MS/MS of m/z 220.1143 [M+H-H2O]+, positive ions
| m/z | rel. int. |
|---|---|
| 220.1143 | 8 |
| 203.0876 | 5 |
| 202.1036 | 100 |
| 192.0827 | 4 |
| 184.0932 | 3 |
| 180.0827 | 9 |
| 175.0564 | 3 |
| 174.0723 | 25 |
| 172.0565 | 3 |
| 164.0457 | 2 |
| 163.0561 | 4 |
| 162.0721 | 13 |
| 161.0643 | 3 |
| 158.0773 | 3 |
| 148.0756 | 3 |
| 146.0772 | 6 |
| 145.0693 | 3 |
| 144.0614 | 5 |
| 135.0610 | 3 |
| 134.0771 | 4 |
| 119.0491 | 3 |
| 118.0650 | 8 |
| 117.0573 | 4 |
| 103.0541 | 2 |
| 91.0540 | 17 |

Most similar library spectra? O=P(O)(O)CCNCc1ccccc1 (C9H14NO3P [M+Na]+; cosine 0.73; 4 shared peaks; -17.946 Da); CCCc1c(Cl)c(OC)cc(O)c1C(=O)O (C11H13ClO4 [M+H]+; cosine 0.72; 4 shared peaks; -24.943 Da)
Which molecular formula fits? C11H16BNO4
Compound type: Benzenoids / Phenol ethers
Structure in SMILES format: NCC1OB(O)c2c(OCCCO)cccc21
Which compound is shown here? Epetraborole
Instrument: Orbitrap ID-X
CE: stepped or merged NCE 20/30/60
